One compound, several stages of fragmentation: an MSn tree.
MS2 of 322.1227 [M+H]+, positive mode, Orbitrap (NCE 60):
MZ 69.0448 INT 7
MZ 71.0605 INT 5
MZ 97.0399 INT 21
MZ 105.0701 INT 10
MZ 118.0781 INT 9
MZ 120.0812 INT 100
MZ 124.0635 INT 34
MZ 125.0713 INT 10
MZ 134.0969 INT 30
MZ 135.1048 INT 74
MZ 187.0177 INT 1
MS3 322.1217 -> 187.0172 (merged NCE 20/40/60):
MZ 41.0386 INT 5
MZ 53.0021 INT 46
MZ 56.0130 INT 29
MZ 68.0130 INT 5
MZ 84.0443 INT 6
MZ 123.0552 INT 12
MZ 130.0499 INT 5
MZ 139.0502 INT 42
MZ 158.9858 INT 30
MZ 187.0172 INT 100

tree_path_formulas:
C15H20N3O3S+ -(C9H13N)-> C6H7N2O3S+
Which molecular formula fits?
C15H19N3O3S
Candidate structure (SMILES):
Cc1cccc(N(C)S(=O)(=O)c2cnn3c2OCCC3)c1C
